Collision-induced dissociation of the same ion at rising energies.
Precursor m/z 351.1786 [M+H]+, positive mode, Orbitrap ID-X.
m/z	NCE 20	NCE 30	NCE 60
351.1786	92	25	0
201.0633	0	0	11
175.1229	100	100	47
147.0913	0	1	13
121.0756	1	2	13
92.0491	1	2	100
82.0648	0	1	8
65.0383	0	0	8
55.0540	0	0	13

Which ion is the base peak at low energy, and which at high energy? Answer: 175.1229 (C11H15N2+) and 92.0491 (C6H6N+), respectively.
Fragments: 201.0633 C9H8F3N2+; 175.1229 C11H15N2+; 147.0913 C9H11N2+; 121.0756 C7H9N2+; 92.0491 C6H6N+; 55.0540 C4H7+
Formula: C18H21F3N4
Name: N-methyl-N-{1-[(pyridin-4-yl)methyl]piperidin-3-yl}-3-(trifluoromethyl)pyridin-2-amine
Smiles: CN(c1ncccc1C(F)(F)F)C1CCCN(Cc2ccncc2)C1
